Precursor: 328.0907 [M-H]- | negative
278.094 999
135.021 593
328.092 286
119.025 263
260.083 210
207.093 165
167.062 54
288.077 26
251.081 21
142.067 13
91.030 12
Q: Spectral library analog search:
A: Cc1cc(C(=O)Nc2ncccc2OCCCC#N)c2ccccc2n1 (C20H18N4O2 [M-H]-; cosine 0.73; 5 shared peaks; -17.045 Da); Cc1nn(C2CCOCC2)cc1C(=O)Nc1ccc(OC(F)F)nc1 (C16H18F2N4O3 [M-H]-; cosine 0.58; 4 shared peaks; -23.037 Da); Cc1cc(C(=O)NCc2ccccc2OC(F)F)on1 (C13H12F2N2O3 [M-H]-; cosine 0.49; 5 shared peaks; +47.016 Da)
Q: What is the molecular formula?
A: C17H13F2N3O2
Q: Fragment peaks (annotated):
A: 278.094 C16H12N3O2-, 260.083 C16H10N3O-, 135.021 C6H3N2O2-, 119.025 C6H3N2O-
Q: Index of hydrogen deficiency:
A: 12
Q: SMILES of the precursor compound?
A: Cc1ccc2cc(C(=O)Nc3ncccc3OC(F)F)ccc2n1
Q: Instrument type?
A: Bruker timsTOF Pro 2
Q: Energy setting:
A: 20/40/60 eV combined
Q: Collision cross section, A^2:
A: 176.3
